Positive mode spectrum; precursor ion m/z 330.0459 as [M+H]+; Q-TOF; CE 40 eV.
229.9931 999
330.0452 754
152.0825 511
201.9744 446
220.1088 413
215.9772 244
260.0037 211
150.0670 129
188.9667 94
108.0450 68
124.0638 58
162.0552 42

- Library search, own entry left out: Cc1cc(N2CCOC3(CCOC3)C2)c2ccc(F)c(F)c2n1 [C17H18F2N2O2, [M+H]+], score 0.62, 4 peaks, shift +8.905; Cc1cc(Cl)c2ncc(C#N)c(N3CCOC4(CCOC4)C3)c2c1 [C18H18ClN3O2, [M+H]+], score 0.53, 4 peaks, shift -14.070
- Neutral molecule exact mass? 329.0375
- Chemical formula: C12H16BrN3O3
- Interpreted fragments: 260.0037 C8H11BrN3O2+; 229.9931 C7H9BrN3O+; 220.1088 C11H14N3O2+; 215.9772 C6H7BrN3O+; 188.9667 C5H6BrN2O+; 152.0825 C7H10N3O+; 150.0670 C7H8N3O+; 108.0450 C6H6NO+
- Best-matching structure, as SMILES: Cn1ncc(N2CCOC3(CCOC3)C2)c(Br)c1=O
